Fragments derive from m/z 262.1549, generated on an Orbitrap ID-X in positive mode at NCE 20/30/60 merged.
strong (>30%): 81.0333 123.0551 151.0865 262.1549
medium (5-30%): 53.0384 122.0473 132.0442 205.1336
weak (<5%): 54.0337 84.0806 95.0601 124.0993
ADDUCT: [M+H]+
FORMULA: C14H19N3O2
SMILES: n1(CC)nc(C)c(C(=O)N(C)Cc2ccoc2)c1C
